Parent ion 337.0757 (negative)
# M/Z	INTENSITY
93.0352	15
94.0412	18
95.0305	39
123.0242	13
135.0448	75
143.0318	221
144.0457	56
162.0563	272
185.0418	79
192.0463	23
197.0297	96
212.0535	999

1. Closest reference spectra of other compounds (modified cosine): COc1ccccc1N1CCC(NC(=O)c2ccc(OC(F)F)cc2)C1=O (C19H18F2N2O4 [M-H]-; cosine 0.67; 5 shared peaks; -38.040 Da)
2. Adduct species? [M-H]-
3. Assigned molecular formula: C14H12F2N4O4
4. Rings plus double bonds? 10
5. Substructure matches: carboxylic acid, amide, benzene ring
6. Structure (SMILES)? O=C(O)C1Cn2cnnc2CN1C(=O)c1cccc(OC(F)F)c1
7. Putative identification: 7-[3-(difluoromethoxy)benzoyl]-5H,6H,7H,8H-[1,2,4]triazolo[4,3-a]pyrazine-6-carboxylic acid
8. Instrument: Bruker timsTOF Pro 2
9. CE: 40 eV
10. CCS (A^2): 170.7
